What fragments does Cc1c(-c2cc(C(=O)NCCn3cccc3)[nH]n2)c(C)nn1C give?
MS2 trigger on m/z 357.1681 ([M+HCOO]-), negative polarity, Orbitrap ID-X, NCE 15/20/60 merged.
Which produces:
m/e | INTENSITY | label
40.0187 | 3 | C2H2N-
41.9979 | 2 | CNO-
66.0342 | 27 | C4H4N-
134.0713 | 2 | 
175.0975 | 5 | C9H11N4-
244.1189 | 3 | C12H14N5O-
311.1613 | 100 | C16H19N6O-
